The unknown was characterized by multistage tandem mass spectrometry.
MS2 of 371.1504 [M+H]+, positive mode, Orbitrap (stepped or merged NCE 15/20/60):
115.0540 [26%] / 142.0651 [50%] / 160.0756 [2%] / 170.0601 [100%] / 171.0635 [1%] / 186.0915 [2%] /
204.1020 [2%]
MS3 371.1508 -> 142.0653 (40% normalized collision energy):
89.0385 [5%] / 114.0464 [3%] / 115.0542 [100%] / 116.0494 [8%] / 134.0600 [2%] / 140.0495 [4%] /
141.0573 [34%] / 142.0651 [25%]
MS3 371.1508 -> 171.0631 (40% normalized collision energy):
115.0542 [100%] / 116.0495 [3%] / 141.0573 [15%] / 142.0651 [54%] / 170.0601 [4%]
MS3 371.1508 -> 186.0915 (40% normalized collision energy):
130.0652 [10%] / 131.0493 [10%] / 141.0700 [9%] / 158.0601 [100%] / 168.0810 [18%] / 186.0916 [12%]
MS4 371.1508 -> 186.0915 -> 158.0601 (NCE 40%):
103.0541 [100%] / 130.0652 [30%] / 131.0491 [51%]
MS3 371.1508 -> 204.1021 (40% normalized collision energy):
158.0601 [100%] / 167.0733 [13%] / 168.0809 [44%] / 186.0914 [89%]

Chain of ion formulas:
C22H19N4O2+ -(C12H11N3O2)-> C10H8N+
1. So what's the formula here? C22H18N4O2
2. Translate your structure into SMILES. Cn1nc(-c2ccccc2NC(=O)c2ccc(-n3cccc3)cc2)ccc1=O
